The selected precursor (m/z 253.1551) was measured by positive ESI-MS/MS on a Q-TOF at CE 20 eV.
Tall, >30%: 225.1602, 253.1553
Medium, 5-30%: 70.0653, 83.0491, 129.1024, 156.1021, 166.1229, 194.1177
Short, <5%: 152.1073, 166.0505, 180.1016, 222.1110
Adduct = [M+H-H2O]+
Formula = C13H22N2O4
Smiles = CNC(=O)C1CCCN1C(=O)CC(C)(C)CC(=O)O
